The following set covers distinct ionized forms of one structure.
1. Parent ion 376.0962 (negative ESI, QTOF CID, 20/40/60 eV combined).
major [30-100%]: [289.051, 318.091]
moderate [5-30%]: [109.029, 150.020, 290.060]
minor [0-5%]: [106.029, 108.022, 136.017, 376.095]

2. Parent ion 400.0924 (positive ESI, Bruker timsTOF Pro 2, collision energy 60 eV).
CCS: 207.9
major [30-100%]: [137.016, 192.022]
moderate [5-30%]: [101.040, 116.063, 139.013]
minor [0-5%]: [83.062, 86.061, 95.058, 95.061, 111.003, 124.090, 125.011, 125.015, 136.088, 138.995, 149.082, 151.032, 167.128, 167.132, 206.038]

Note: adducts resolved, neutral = 377.1035 from 376.0962 as [M-H]-; 377.1032 from 400.0924 as [M+Na]+.
formula: C19H20ClNO5
fragments: from the [M-H]- precursor, 318.091 C17H17ClNO3-, 290.060 C15H13ClNO3-
smiles: c1cc(OCC(=O)O)c(OCC)cc1C(=O)NC(C)c1cccc(Cl)c1
